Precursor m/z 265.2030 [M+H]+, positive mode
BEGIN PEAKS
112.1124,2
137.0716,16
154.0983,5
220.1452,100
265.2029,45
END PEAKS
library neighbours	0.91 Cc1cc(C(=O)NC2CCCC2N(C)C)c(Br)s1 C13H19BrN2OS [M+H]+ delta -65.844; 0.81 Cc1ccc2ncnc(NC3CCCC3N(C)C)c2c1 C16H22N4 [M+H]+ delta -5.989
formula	C14H24N4O
fragments	220.1452 C12H18N3O+, 154.0983 C7H12N3O+, 137.0716 C7H9N2O+
neutral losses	C2H7N (dimethylamine or ethylamine) to 220.1452
smiles	CC(C)n1ccc(C(=O)NC2CCCC2N(C)C)n1
name	N-[(1R,2R)-2-(dimethylamino)cyclopentyl]-1-(propan-2-yl)-1H-pyrazole-3-carboxamide
instrument	Bruker timsTOF Pro 2
collision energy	20 eV
ccs	167.2
